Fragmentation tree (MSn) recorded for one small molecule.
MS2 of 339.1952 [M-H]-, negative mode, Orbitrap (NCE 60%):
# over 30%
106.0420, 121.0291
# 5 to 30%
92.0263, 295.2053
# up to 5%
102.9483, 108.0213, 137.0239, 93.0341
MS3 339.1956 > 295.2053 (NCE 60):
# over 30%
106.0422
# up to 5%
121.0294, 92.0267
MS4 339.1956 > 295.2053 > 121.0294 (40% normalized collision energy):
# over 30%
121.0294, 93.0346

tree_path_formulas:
C22H27O3- -(CO2)-> C21H27O-
Provide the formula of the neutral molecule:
C22H28O3
Any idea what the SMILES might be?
CCCCCCCc1ccc(CCc2cccc(O)c2C(=O)O)cc1
